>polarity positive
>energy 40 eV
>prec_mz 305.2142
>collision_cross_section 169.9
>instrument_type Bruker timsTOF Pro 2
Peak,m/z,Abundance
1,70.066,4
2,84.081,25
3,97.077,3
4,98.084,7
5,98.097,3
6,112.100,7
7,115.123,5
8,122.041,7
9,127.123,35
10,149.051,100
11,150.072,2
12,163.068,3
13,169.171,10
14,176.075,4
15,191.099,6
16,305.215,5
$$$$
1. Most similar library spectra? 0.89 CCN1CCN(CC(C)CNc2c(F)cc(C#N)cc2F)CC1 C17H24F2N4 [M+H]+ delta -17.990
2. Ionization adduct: [M+H]+
3. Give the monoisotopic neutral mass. 304.2063
4. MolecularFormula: C17H25FN4
5. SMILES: CCN1CCN(CC(C)CNc2ccc(F)cc2C#N)CC1
6. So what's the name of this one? 2-({2-[(4-ethylpiperazin-1-yl)methyl]propyl}amino)-5-fluorobenzonitrile
